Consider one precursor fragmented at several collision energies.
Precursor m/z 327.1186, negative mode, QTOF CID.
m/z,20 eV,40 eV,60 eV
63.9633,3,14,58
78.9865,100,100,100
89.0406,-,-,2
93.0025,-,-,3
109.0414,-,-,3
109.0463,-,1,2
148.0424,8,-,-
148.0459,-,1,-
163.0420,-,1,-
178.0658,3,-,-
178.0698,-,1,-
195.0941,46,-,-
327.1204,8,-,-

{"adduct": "[M-H]-", "formula": "C15H21FN2O3S", "smiles": "Cc1ccc(C(C)NC(=O)N2CCC(S(C)(=O)=O)C2)cc1F"}
